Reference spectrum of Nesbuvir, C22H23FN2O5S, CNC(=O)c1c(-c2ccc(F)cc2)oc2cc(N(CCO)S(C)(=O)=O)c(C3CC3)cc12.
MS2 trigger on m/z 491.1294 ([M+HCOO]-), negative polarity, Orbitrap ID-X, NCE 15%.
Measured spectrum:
44.9978:234
312.1024:124
324.1029:250
367.1450:82
388.1012:125
445.1235:999
491.1284:33
